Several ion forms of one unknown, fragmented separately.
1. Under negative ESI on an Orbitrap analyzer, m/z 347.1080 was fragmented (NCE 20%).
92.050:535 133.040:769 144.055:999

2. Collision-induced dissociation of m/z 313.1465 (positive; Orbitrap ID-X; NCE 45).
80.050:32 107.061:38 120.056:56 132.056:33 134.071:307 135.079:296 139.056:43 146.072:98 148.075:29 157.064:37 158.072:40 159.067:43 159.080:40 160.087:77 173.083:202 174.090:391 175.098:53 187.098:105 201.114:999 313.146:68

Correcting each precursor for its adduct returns 312.1386 from 347.1080 as [M+Cl]-, 312.1392 from 313.1465 as [M+H]+.
FORMULA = C17H17FN4O
NAME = 2-cyclopropyl-N-[2-(4-fluorophenoxy)ethyl]pyrazolo[1,5-a]pyrazin-4-amine
SMILES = Fc1ccc(OCCNc2nccn3nc(C4CC4)cc23)cc1
